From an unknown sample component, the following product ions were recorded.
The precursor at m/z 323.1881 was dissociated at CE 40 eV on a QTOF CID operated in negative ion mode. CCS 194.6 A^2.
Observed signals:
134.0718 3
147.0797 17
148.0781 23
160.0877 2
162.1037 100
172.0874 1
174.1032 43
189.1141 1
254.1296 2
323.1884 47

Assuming [M-H]-, what neutral mass results? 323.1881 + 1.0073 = 324.1954 Da.
My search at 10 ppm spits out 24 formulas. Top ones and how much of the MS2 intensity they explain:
C19H24N4O +1.1 ppm, 100%
C16H25FN4O2 -2.4 ppm, 99%
C17H29N2O2P -4.0 ppm, 100%
C18H29ClN2O -4.5 ppm, 100%
C16H28N4OS -9.3 ppm, 99%
Candidate C19H24N4O preferred (+1.1 ppm, RDBE 10); candidates such as C17H29N2O2P achieve the same coverage only with more heteroatom kinds.
Key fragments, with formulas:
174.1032 C10H12N3-, loss of C9H11NO
162.1037 C9H12N3-, loss of C10H11NO
148.0781 C9H10NO-, loss of C10H13N3
147.0797 C10H11O-, loss of C9H12N4
Conclusion: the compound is Cc1cc(C)cc(C(=O)N2CCC(c3n[nH]c(C4CC4)n3)CC2)c1, formula C19H24N4O.
